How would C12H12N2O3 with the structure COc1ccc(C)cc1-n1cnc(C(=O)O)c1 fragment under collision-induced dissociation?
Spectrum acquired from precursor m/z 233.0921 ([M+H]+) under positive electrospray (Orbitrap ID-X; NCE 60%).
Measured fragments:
```text
143.0605  100
144.0683  67
218.0690  60
172.0634  57
117.0573  46
129.0448  15
171.0556  14
90.0464  10
200.0585  9
134.0602  7
233.0926  7
217.0610  5
199.0505  5
116.0496  5
132.0447  4
78.0464  4
```
